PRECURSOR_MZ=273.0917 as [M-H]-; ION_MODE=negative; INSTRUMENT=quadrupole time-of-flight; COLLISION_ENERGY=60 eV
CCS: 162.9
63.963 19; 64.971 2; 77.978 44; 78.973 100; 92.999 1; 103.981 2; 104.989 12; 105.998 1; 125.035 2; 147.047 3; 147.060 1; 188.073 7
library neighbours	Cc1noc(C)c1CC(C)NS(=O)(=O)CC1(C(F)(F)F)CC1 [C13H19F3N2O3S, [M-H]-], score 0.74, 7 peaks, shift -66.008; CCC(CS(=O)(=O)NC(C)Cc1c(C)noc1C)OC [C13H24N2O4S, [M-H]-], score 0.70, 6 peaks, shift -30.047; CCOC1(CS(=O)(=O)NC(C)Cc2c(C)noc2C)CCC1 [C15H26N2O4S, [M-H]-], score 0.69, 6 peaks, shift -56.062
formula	C11H18N2O4S
smiles	CN1C(=O)CC(NS(=O)(=O)CC2CCCC2)C1=O
